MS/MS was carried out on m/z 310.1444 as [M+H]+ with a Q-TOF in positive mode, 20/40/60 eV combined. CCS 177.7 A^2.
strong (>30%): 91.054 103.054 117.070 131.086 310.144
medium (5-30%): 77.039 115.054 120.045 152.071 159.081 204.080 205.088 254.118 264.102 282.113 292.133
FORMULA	C19H19NO3
SMILES	COC(=O)c1ccc(NC(=O)C2(c3ccccc3)CCC2)cc1
